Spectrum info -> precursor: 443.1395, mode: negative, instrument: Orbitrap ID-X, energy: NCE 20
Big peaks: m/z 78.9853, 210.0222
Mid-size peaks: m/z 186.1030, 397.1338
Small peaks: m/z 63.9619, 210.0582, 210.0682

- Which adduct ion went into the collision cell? [M+HCOO]-
- What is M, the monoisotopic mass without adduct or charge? 398.1413
- Formula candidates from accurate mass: C20H22N4O3S (+0.1 ppm), C20H28ClO4P (-0.2 ppm), C12H18N10O6 (+0.5 ppm), C23H18F4N2 (+1.7 ppm), C16H21F2N6O2P (-4.7 ppm); 73 CHNOPSFCl formulas within 5 ppm
- Chemical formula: C20H22N4O3S
- Which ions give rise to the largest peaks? 397.1338 C20H21N4O3S-; 210.0222 C9H8NO3S-; 186.1030 C11H12N3-; 78.9853 CH3O2S-; 63.9619 O2S-
- Can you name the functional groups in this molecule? sulfone, urea, benzene ring, pyrazole
- Translate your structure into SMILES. Cc1nn(C)c(NC(=O)Nc2ccc(CS(C)(=O)=O)cc2)c1-c1ccccc1
